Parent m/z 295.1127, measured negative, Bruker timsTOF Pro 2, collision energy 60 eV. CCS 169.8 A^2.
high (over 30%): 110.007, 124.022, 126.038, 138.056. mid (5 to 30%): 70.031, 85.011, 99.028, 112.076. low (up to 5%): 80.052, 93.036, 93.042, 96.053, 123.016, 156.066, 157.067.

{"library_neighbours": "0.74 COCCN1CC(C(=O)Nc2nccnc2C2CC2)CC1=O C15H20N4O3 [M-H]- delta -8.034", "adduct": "[M-H]-", "neutral_mass": "296.1195", "candidate_formulas": "C14H17F5O (+0.1 ppm), C14H20N2O3S (+1.7 ppm), C11H18F2N2O5 (+5.4 ppm); 34 CHNOPSFCl formulas within 10 ppm", "formula": "C14H20N2O3S", "fragments": "138.056 C7H8NO2-; 124.022 C6H6NS-; 110.007 C5H4NS-", "rdbe": "6", "smiles": "CCc1cnc(CCNC(=O)C2CCC(C(=O)O)C2)s1"}
